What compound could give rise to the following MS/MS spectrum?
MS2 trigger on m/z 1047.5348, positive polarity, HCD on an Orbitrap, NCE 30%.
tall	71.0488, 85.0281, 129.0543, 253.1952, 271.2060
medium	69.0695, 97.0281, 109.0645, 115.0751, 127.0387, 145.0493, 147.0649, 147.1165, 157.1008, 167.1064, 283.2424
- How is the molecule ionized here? [M+H-H2O]+
- Which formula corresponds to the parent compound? C51H84O23
- Proposed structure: CC(CCC1(O)OC2CC3C4CC=C5CC(OC6OC(CO)C(O)C(OC7OC(CO)C(O)C(O)C7O)C6OC6OC(C)C(O)C(O)C6O)CCC5(C)C4CCC3(C)C2C1C)COC1OC(CO)C(O)C(O)C1O
- Which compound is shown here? Protogracillin
- Known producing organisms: Dioscorea spongiosa, Dioscorea zingiberensis, Dioscorea collettii and others
